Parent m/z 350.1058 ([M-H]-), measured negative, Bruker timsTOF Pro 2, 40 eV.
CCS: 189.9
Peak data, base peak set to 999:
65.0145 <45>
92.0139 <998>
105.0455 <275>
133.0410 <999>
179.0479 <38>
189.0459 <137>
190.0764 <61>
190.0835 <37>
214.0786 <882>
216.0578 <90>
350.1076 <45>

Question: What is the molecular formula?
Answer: C18H14FN5O2
Question: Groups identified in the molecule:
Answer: amide; benzene ring; furan; pyrazole; aryl fluoride
Question: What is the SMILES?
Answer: Cc1cnn(-c2ccc(NC(=O)c3cc(-c4ccco4)[nH]n3)cc2F)c1
